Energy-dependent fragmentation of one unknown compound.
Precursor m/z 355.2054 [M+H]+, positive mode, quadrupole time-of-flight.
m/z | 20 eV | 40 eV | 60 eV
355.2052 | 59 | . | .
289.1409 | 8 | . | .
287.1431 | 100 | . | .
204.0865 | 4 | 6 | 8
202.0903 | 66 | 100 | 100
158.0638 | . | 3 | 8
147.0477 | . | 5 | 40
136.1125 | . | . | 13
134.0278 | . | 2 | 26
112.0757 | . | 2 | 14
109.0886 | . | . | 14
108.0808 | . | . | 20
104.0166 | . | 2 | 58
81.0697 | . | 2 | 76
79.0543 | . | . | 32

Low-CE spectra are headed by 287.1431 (C13H23N2O3S+); high-CE spectra are headed by 202.0903 (C9H16NO2S+).
- What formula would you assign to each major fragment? 287.1431 C13H23N2O3S+, 202.0903 C9H16NO2S+, 147.0477 C6H11O2S+, 136.1125 C9H14N+, 134.0278 C4H8NO2S+, 112.0757 C6H10NO+, 109.0886 C7H11N+, 108.0808 C7H10N+
- Empirical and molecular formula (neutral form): C18H30N2O3S
- Give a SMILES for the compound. N(C(=O)CN1CCC2(CCC2)S(=O)(=O)CC1)(C1CC1)C(C)C1CC1
- Compound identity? N-cyclopropyl-N-(1-cyclopropylethyl)-2-{5,5-dioxo-5lambda6-thia-8-azaspiro[3.6]decan-8-yl}acetamide
